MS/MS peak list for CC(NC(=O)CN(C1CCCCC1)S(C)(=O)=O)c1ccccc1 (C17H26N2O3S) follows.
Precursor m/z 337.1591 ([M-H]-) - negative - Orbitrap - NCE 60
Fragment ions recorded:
63.9619 ... 727 "O2S-"
78.9853 ... 999 "CH3O2S-"
259.1805 ... 269 "C16H23N2O-"
